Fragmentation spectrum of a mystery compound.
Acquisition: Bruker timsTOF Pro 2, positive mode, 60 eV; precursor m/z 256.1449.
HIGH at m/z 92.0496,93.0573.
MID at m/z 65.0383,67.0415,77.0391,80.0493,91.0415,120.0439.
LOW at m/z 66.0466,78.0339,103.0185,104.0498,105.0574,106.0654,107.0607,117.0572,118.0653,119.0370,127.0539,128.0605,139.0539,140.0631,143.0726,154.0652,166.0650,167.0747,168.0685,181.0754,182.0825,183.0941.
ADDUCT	[M+H]+
DIAGNOSTIC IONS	77.0391 = phenyl
FORMULA	C15H17N3O
SMILES	c1(C(=O)NCC)ccc(NCc2ccncc2)cc1
